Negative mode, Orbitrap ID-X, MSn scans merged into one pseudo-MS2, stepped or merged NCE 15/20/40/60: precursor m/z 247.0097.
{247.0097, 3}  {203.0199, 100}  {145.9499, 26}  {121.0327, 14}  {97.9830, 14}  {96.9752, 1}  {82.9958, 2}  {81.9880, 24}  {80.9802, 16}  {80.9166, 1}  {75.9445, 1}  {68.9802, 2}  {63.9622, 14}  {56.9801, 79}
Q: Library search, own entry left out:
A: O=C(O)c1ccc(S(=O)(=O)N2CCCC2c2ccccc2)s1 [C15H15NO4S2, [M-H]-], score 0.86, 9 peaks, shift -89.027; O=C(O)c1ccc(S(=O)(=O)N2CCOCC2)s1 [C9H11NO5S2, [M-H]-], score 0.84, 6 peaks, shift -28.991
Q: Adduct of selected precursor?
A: [M-H]-
Q: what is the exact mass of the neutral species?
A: 248.0177
Q: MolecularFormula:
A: C9H12O4S2
Q: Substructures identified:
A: carboxylic acid, sulfone, thiophene
Q: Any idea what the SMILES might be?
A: CC(C)(C)S(=O)(=O)c1ccc(C(=O)O)s1
